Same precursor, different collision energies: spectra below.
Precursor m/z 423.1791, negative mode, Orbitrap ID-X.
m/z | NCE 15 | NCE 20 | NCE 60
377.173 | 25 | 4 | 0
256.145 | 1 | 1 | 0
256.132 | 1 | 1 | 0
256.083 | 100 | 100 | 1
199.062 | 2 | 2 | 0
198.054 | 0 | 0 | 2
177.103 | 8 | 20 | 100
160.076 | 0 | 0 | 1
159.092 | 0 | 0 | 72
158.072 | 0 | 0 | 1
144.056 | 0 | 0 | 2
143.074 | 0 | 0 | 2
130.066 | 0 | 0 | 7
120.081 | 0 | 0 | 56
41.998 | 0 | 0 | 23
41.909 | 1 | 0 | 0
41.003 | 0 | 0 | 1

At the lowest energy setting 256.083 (C12H10N5O2-) is the base peak; at the highest, 177.103 (C10H13N2O-) is.
{"adduct": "[M+HCOO]-", "formula": "C20H22N6O2", "smiles": "c1cnc(-n2ccnc2)cc1CNC(=O)NCC(=O)Nc1c(C)cccc1C"}
